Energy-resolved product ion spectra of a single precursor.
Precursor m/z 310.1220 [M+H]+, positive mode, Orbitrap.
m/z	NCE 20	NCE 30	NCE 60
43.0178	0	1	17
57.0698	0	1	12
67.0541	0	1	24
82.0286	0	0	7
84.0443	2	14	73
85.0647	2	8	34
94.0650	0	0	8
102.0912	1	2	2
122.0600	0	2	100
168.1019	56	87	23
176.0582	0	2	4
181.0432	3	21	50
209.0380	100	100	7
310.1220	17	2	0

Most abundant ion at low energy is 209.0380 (C9H9N2O2S+); at high energy it is 122.0600 (C7H8NO+).
Formula: C14H19N3O3S
Smiles: Cc1cnc2n(c1=O)C(CC(=O)NCC1CCCO1)CS2
